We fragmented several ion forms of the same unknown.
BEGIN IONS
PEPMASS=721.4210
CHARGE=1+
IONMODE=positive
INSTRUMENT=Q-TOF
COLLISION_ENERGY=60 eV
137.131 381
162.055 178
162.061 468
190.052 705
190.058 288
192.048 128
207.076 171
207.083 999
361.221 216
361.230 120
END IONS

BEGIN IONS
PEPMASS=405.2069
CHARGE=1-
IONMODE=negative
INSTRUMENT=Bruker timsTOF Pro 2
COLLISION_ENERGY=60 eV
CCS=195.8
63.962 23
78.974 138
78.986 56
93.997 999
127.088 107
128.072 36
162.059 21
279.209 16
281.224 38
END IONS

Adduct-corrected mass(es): 360.2069 from 721.4210 as [2M+H]+; 360.2087 from 405.2069 as [M+HCOO]-.
Elemental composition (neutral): C17H32N2O4S. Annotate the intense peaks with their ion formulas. from the [M+HCOO]- precursor, 281.224 C16H29N2O2-; 127.088 C6H11N2O-; 93.997 CH4NO2S-; 78.986 CH3O2S-; 78.974 HNO2S-. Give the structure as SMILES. CC1CC(C)(C)CC(CO)(NC(=O)C2CCN(S(C)(=O)=O)CC2)C1.
